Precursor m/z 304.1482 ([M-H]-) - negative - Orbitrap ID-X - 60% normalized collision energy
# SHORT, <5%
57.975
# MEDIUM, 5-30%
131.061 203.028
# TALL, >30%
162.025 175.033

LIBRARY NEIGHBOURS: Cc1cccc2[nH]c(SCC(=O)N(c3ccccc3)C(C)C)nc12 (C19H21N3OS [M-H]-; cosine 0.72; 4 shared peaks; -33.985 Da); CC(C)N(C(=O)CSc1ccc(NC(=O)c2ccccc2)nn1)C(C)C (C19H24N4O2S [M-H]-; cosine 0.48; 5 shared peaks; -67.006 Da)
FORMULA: C16H23N3OS
SMILES: CC(C)N(C(=O)CSc1nc2ccc(C)cc2[nH]1)C(C)C
